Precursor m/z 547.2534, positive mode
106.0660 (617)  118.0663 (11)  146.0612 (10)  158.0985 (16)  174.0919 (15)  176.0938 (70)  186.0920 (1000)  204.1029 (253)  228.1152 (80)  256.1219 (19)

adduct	[2M+H]+
formula	C13H15N5O2
fragments	204.1029 C12H14NO2+; 186.0920 C12H12NO+; 106.0660 C7H8N+
rdbe	9
groups	amide; alcohol; benzene ring
smiles	O=C(Nc1ccc(Cc2nnn[nH]2)cc1)C1(O)CCC1
instrument	Bruker timsTOF Pro 2
collision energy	60 eV
ccs	229.7
